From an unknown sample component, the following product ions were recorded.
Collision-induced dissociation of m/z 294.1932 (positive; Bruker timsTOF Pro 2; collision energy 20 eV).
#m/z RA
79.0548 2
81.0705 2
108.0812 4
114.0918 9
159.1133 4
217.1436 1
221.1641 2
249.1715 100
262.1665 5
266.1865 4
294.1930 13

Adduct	[M+H]+
Neutral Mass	293.1852
Precursor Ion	C14H24N5O2+
Fragments	262.1665 C13H20N5O+, 249.1715 C13H21N4O+, 159.1133 C7H15N2O2+, 114.0918 C6H12NO+, 108.0812 C7H10N+
Neutral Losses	CH4O (methanol) to 262.1665; CH3NO (formamide (or NH3 + CO)) to 249.1715
Formula	C14H23N5O2
Rdbe	6
Groups	amide; methoxy; tertiary amine; pyrrolidine
Smiles	COCC1(C(N)=O)CCCN1Cc1cn(CC2CC2)nn1
Name	1-{[1-(cyclopropylmethyl)-1H-1,2,3-triazol-4-yl]methyl}-2-(methoxymethyl)pyrrolidine-2-carboxamide
